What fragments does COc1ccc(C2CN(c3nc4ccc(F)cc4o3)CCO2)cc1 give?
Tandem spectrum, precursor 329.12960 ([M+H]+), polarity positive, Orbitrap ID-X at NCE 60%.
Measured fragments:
m/z:83.02915 relInt:42; m/z:105.06986 relInt:16
m/z:109.04485 relInt:33; m/z:111.02411 relInt:32
m/z:121.06480 relInt:15; m/z:124.05579 relInt:18
m/z:132.05705 relInt:40; m/z:134.07268 relInt:20
m/z:137.02722 relInt:21; m/z:138.03503 relInt:17
m/z:150.03499 relInt:16; m/z:152.03795 relInt:34
m/z:152.05072 relInt:87; m/z:153.04587 relInt:16
m/z:179.06169 relInt:100; m/z:269.07242 relInt:29
